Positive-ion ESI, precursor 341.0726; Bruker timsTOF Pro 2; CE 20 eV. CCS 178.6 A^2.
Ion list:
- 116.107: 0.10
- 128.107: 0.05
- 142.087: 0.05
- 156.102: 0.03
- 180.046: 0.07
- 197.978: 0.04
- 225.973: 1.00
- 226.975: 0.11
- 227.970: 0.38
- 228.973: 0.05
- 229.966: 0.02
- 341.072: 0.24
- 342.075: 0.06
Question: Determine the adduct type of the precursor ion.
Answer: [M+H]+
Question: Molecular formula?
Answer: C15H17ClN2O3S
Question: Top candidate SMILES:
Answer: CC1CN(C(=O)CSc2nc3cc(Cl)ccc3o2)CC(C)O1
Question: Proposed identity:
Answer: 2-[(5-chloro-1,3-benzoxazol-2-yl)sulfanyl]-1-(2,6-dimethylmorpholin-4-yl)ethan-1-one
